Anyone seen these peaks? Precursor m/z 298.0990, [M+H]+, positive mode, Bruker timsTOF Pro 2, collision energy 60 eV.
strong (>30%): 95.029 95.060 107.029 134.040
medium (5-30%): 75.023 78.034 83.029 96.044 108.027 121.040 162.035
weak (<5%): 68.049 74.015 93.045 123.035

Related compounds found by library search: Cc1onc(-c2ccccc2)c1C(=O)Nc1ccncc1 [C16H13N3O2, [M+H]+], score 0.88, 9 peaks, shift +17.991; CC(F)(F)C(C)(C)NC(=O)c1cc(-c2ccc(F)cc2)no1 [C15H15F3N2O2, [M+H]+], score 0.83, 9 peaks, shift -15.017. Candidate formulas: C16H12FN3O2 (+1.2 ppm), C9H20N3O4PS (+1.7 ppm), C15H17ClFNO2 (-4.9 ppm), C10H14F3N3O4 (-6.5 ppm); 35 CHNOPSFCl formulas within 10 ppm. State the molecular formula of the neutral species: C16H12FN3O2. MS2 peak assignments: 134.040 C8H5FN+, 95.060 C5H7N2+, 95.029 C6H4F+. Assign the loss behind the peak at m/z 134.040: C8H8N2O2. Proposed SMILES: Cc1onc(-c2ccc(F)cc2)c1C(=O)Nc1ccncc1.
